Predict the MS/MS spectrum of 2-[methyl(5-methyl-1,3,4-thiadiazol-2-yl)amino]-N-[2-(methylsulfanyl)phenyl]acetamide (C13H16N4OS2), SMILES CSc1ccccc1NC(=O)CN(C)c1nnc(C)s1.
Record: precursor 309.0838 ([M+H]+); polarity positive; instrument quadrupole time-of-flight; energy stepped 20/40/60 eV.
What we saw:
69.045|2  71.991|5  99.002|51  142.044|100  170.039|58  309.085|3
